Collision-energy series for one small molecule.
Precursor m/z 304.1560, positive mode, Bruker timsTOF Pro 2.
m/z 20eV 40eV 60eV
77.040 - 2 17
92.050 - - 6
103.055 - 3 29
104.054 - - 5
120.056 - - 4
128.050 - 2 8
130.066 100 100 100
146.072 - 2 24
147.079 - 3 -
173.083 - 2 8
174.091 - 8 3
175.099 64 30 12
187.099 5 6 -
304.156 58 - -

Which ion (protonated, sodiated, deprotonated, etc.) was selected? [M+H]+. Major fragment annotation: 175.099 C9H11N4+; 146.072 C8H8N3+; 130.066 C9H8N+; 77.040 C6H5+. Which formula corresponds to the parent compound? C18H17N5. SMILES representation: Cn1cnnc1-c1cccc(NCc2cccc3cc[nH]c23)c1.
